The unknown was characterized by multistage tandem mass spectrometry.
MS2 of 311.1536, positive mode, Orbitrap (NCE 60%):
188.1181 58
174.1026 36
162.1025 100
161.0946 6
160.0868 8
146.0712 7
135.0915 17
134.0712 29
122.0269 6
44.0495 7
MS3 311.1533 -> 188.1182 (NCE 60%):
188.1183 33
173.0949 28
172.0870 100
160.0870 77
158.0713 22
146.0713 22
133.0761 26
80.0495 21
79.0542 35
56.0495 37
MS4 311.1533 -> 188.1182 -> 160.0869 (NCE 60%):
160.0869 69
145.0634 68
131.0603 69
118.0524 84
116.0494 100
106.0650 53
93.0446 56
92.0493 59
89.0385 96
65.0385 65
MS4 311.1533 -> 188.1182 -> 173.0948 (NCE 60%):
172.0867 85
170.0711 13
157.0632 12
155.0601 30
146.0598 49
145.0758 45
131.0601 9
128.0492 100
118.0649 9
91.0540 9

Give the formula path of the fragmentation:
C14H23N4O2S+ -(C3H9NO2S)-> C11H14N3+ -(C2H4)-> C9H10N3+
C14H23N4O2S+ -(C3H9NO2S)-> C11H14N3+ -(CH3)-> C10H11N3+
Adduct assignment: [M+H]+
Which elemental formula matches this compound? C14H22N4O2S
Deduced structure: CN(CC1CN(c2ncnc3c2CCCC3)C1)S(C)(=O)=O
Compound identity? N-methyl-N-{[1-(5,6,7,8-tetrahydroquinazolin-4-yl)azetidin-3-yl]methyl}methanesulfonamide
